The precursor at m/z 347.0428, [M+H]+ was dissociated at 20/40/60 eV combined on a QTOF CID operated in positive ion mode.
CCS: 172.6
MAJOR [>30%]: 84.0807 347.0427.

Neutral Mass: 346.0351
Formula: C13H19BrN2O2S
Precursor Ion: C13H20BrN2O2S+
Rdbe: 5
Smiles: Cc1cc(S(=O)(=O)N(C)C2CCNCC2)ccc1Br
